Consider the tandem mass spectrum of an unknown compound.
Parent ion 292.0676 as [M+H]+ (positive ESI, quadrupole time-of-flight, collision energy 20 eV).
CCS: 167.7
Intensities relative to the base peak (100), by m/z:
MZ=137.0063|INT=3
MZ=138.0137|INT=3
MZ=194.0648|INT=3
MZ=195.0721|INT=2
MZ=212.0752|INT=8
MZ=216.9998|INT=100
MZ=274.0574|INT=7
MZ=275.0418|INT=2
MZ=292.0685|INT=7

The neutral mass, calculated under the [M+H]+ assumption, is 292.0676 - 1.0073 = 291.0603 Da.
Mass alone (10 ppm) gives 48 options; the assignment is C11H17NO4S2, error +1.5 ppm, RDBE 4.
So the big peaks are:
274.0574 C11H16NO3S2+, loss of water (H2O)
216.9998 C8H9O3S2+, loss of C3H9NO
212.0752 C10H14NO2S+, loss of CH4O2S
Putative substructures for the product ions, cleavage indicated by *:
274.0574 *C(C)CNC(=O)c1cc(CS(C)(=O)=O)c(C)s1
216.9998 *C(=O)c1cc(CS(C)(=O)=O)c(C)s1
212.0752 *Cc1cc(C(=O)NCC(C)O)sc1C
Identified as Cc1sc(C(=O)NCC(C)O)cc1CS(C)(=O)=O (molecular formula C11H17NO4S2).
